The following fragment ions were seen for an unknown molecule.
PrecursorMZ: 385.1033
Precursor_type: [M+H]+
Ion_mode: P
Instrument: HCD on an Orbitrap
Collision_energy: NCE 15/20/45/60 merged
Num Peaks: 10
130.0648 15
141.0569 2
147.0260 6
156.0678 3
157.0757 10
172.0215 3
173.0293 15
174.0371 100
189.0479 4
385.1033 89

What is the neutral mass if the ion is [M+H]+? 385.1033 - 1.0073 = 384.0960 Da.
87 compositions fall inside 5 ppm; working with C20H20N2O2S2 (-1.6 ppm; RDBE 12).
Major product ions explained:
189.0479 C10H9N2S+, loss of C10H12O2S
174.0371 C10H8NS+, loss of C10H13NO2S
173.0293 C10H7NS+, loss of C10H14NO2S
147.0260 C9H7S+, loss of C11H14N2O2S
Annotation: O=S(=O)(NCc1cccnc1-c1cccs1)c1ccc2c(c1)CCCC2, C20H20N2O2S2
